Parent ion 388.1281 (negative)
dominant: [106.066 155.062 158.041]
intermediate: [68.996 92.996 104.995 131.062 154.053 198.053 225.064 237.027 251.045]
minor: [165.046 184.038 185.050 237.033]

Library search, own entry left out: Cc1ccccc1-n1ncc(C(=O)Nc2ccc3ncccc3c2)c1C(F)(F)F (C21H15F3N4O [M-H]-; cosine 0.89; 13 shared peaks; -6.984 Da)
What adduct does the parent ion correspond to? [M-H]-
Identify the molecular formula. C20H18F3N3O2
How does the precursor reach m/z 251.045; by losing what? C8H11NO
In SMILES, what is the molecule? CCOc1ccc(NC(=O)c2cnn(-c3ccccc3C)c2C(F)(F)F)cc1
Instrument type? Bruker timsTOF Pro 2
CE: 60 eV
CCS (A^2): 196.8
